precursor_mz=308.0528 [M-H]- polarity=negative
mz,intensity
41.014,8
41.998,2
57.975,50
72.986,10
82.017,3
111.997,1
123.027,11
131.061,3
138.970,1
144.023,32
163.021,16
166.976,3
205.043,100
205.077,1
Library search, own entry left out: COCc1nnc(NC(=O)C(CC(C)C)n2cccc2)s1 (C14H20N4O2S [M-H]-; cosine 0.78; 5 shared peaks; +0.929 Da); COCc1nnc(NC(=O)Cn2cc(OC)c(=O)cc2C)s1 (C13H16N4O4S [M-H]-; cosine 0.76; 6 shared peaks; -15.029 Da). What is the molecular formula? C13H15N3O2S2. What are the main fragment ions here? 163.021 C9H7OS-, 144.023 C4H6N3OS-, 123.027 C7H7S-, 57.975 CNS-. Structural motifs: amide; methoxy; thioether; benzene ring. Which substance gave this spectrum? N-(5-Methoxymethyl-[1,3,4]thiadiazol-2-yl)-2-p-tolylsulfanyl-acetamide. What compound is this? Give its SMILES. COCc1nnc(NC(=O)CSc2ccc(C)cc2)s1. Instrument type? Orbitrap ID-X. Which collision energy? 45% (normalized).
